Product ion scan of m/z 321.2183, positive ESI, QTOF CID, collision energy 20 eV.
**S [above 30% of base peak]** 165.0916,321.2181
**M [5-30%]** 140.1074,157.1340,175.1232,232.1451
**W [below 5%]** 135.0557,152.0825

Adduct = [M+H]+
Neutral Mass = 320.2100
Formula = C18H28N2O3
Name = (2S,4S)-N-[1-(3,4-dimethoxyphenyl)ethyl]-1,2-dimethylpiperidine-4-carboxamide
Smiles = COc1ccc(C(C)NC(=O)C2CCN(C)C(C)C2)cc1OC
